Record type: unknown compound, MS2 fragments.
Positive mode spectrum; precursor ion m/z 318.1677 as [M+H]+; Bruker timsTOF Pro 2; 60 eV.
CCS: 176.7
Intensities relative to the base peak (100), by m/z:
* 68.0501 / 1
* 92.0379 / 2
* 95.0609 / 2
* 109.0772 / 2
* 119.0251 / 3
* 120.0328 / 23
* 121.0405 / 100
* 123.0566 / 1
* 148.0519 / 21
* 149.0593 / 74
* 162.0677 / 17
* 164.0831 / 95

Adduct [M+H]+ -> M = 318.1677 - 1.0073 = 317.1604 Da
Exam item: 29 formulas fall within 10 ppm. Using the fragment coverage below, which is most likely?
C14H19N7O2 +1.3 ppm, 100%
C11H20FN7O3 -2.3 ppm, 100%
C12H24N5O3P -3.9 ppm, 100%
Candidate C14H19N7O2 preferred (+1.3 ppm, RDBE 9); candidates such as C11H20FN7O3 achieve the same coverage only with more heteroatom kinds.
Assigned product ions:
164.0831 C8H10N3O+, loss of C6H10N4O
162.0677 C8H8N3O+, loss of C6H12N4O
148.0519 C7H6N3O+, loss of C7H14N4O
121.0405 C6H5N2O+, loss of C8H15N5O
Fragmentation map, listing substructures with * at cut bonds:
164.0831 *C(=O)Nc1ccc(N(C)C)nc1
162.0677 *C(=O)Nc1ccc(N(C)C)nc1
121.0405 *C(=O)Nc1ccc(*)nc1
The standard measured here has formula C14H19N7O2 and structure CN(C)c1ccc(NC(=O)N2CC(O)C(n3ccnn3)C2)cn1.
